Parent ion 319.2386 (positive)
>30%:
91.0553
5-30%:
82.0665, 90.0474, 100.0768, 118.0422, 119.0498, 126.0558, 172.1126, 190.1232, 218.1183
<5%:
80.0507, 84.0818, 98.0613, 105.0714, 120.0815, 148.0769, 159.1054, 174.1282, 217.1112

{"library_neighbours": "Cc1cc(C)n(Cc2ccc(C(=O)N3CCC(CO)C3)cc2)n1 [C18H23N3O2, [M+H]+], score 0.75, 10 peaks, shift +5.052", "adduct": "[M+H]+", "formula": "C19H30N2O2", "name": "({4-[(2S)-2-[(tert-butoxy)methyl]pyrrolidine-1-carbonyl]phenyl}methyl)dimethylamine", "smiles": "CN(C)Cc1ccc(C(=O)N2CCCC2COC(C)(C)C)cc1", "instrument": "Bruker timsTOF Pro 2", "collision_energy": "40 eV", "ccs": "193.7"}
